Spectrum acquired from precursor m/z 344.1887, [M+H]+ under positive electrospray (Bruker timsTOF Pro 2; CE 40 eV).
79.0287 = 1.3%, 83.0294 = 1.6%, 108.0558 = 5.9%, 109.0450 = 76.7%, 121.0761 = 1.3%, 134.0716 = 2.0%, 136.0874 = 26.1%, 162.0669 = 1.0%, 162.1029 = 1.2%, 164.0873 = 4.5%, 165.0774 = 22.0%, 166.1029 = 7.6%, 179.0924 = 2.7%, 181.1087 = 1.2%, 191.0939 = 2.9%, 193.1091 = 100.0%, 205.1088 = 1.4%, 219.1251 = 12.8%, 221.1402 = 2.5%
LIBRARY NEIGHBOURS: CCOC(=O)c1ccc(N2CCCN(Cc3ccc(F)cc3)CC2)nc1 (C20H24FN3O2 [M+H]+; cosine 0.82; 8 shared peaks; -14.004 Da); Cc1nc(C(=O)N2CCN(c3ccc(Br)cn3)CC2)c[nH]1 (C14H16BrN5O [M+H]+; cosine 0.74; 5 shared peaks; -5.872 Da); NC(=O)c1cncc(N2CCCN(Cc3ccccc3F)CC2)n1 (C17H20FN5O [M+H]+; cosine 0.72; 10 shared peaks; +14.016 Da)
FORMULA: C18H22FN5O
SMILES: CNC(=O)c1ccc(N2CCCN(Cc3ccccc3F)CC2)nn1
